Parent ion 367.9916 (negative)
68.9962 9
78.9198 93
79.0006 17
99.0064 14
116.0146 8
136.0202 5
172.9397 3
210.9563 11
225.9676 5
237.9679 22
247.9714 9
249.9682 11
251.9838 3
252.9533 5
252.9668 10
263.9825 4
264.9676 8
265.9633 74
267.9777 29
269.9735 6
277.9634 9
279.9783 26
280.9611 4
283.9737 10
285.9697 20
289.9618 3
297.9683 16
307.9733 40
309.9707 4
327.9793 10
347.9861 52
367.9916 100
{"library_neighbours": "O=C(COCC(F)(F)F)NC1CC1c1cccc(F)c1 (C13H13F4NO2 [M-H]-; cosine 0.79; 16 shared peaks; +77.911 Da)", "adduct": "[M-H]-", "formula": "C13H12BrF4NO2", "precursor_ion": "C13H11BrF4NO2-", "neutral_losses": "FH (hydrogen fluoride) to 347.9861", "rdbe": "6", "smiles": "C1(c2ccc(Br)c(F)c2)CC1NC(=O)COCC(F)(F)F", "instrument": "Bruker timsTOF Pro 2", "collision_energy": "stepped 20/40/60 eV", "ccs": "172.8"}
